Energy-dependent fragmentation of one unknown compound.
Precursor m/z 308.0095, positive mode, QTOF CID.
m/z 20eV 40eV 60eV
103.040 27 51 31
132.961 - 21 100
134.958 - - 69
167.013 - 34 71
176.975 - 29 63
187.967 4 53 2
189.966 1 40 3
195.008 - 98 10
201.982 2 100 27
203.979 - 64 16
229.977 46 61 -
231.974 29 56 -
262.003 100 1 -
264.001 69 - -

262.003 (C10H10Cl2NO3+) dominates at low energy and 132.961 (C5H3Cl2+) at high energy.
ADDUCT: [M+H]+
FRAGMENTS: 262.003 C10H10Cl2NO3+, 229.977 C9H6Cl2NO2+, 201.982 C8H6Cl2NO+, 195.008 C9H6ClNO2+, 187.967 C7H4Cl2NO+, 132.961 C5H3Cl2+, 103.040 C4H7O3+
FORMULA: C11H11Cl2NO5
SMILES: COC(C)(C(=O)O)C(=O)Nc1cc(Cl)c(O)c(Cl)c1
